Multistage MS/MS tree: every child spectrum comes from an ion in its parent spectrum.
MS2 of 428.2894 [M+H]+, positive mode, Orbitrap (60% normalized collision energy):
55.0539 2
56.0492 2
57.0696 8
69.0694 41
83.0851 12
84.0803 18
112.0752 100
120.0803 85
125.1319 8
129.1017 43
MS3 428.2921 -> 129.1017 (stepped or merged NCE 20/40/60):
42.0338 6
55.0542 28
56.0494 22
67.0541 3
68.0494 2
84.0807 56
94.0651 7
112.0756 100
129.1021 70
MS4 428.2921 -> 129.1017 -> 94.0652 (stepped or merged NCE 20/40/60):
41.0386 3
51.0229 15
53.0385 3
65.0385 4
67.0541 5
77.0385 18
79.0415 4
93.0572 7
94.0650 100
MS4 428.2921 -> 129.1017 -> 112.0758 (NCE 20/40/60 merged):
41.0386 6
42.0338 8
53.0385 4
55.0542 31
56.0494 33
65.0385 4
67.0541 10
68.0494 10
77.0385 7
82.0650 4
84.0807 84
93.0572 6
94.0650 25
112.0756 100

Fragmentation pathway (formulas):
C25H38N3O3+ -(C19H25NO2)-> C6H13N2O+ -(H5NO)-> C6H8N+
C25H38N3O3+ -(C19H25NO2)-> C6H13N2O+ -(H3N)-> C6H10NO+
Write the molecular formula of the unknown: C25H37N3O3. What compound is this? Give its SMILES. CC(C)C1CCC(C(=O)NC(Cc2ccccc2)C(=O)N2CCC(C(N)=O)CC2)CC1.
